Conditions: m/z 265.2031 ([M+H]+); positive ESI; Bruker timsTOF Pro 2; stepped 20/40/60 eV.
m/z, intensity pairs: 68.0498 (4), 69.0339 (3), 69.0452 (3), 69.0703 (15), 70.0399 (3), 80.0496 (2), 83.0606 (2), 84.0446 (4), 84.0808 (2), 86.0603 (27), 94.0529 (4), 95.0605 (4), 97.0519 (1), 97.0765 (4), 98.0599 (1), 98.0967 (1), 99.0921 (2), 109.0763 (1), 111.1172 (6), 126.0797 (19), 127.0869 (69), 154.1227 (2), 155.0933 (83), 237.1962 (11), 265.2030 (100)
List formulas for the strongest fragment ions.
155.0933 C6H11N4O+, 111.1172 C8H15+, 94.0529 C5H6N2+, 86.0603 C4H8NO+, 69.0703 C5H9+
Lost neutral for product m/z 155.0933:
C8H14
Give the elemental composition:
C14H24N4O
Index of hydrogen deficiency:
5
Proposed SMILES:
CC1(C)CCCC(NC2COCC2n2ccnn2)C1
